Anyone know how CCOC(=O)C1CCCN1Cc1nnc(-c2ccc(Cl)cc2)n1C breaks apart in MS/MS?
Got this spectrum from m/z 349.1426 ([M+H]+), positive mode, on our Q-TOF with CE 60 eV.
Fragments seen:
{"mz_array": [70.066, 84.081, 98.096, 100.076, 128.072, 128.107, 152.026, 206.049],
 "intensity_array": [19, 86, 13, 100, 36, 55, 28, 16],
 "annotation": ["C4H8N+", "C5H10N+", "C6H12N+", "C5H10NO+", "C6H10NO2+", "C7H14NO+", "", "C10H9ClN3+"]}
Collision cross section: 265.6
